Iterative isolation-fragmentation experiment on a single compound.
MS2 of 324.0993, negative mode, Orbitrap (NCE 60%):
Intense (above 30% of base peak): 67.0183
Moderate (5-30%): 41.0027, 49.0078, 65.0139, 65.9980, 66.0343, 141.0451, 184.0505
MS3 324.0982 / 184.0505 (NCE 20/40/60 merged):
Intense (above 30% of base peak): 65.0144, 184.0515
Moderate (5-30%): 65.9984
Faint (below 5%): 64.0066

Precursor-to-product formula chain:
C17H14N3O4-, minus C7H8O3 gives C10H6N3O-
Q: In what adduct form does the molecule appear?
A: [M-H]-
Q: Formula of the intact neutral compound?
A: C17H15N3O4
Q: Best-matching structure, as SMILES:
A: CCOC(=O)c1cnn(-c2ccccc2)c1NC(=O)c1ccco1
